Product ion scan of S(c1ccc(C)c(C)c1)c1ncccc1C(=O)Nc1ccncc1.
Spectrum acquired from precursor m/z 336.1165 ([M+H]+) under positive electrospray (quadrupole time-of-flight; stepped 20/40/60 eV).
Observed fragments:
95.0611 10
96.0451 16
181.0883 7
198.0377 25
199.0452 23
210.0916 8
213.0604 7
214.0684 14
227.0401 16
230.0389 16
242.0640 100
336.1174 78
CCS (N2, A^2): 185.4
